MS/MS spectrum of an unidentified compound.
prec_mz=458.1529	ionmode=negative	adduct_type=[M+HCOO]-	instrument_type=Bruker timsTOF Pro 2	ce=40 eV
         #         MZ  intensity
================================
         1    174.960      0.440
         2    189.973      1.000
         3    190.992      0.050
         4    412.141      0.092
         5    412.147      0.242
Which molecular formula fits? C19H28ClN3O3S
In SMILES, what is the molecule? CCN1CCCC1CNC(=O)C1CCN(S(=O)(=O)c2ccc(Cl)cc2)CC1
